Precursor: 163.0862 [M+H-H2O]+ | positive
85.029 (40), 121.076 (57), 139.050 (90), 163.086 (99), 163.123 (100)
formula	C9H12N2O2
fragments	121.076 C7H9N2+
groups	carboxylic acid, imidazole
smiles	CC1CCc2nc(C(=O)O)cn2C1
instrument	Orbitrap ID-X
collision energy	NCE 20
